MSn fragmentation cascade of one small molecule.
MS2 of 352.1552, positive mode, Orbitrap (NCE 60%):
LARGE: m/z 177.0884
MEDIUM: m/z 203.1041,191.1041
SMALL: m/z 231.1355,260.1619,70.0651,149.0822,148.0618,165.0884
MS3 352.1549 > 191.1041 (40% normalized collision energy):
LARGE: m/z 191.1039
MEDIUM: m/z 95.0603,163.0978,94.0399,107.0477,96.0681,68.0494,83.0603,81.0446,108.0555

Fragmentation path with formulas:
C14H22N7O2S+ -(C6H11NO2S)-> C8H11N6+
adduct	[M+H]+
formula	C14H21N7O2S
smiles	Cn1c(-c2ccn[nH]2)nnc1N1CCC(N2CCCS2(=O)=O)CC1
